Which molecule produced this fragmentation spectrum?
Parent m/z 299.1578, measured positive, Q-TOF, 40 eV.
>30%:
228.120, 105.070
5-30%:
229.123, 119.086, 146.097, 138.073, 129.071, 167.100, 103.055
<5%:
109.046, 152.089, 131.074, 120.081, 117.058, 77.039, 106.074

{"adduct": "[M+H]+", "formula": "C15H20F2N2O2", "smiles": "Cc1ccccc1C1C(=O)NCCN1CCOCC(F)F"}
